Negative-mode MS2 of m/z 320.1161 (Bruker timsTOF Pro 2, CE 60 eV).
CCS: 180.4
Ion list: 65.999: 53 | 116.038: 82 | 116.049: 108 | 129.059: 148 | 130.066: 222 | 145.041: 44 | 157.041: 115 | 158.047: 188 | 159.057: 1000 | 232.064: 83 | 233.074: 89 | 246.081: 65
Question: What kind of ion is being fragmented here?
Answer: [M-H]-
Question: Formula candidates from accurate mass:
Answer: C17H15N5O2 (+2.5 ppm), C13H20FNO7 (+3.1 ppm), C9H22ClF2N5OS (+10.0 ppm); 45 CHNOPSFCl formulas within 10 ppm
Question: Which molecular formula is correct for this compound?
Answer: C17H15N5O2
Question: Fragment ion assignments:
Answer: 233.074 C15H9N2O-, 159.057 C9H7N2O-, 157.041 C9H5N2O-, 116.049 C8H6N-
Question: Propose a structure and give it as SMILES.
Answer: NC(=O)Cc1ccc(NC(=O)c2ccccc2-n2ccnn2)cc1
